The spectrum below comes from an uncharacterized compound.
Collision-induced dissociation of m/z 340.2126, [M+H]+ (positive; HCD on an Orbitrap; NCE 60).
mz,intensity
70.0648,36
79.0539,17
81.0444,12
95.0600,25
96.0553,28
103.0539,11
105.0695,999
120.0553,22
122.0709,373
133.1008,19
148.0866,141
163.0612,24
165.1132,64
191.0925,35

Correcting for [M+H]+, the parent compound comes out at 340.2126 - 1.0073 = 339.2053 Da.
10 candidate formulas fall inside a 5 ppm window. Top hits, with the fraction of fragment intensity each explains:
C19H33NS2 -0.3 ppm, 60%
C19H25N5O -1.7 ppm, 100%
C18H29NO5 +2.2 ppm, 60%
m/z 122.0709: C6H8N3+ (C19H25N5O); unassigned (C19H33NS2).
Of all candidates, C19H25N5O explains the product ions best (-1.7 ppm, RDBE 10).
So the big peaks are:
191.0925 C9H11N4O+, loss of C10H15N
165.1132 C8H13N4+, loss of C11H13NO
148.0866 C8H10N3+, loss of C11H16N2O
122.0709 C6H8N3+, loss of C13H18N2O
105.0695 C8H9+, loss of C11H17N5O
70.0648 C4H8N+, loss of C15H18N4O
Conclusion: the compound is CCC(NC(=O)N1CCN(c2cccnn2)CC1)c1ccc(C)cc1, formula C19H25N5O.
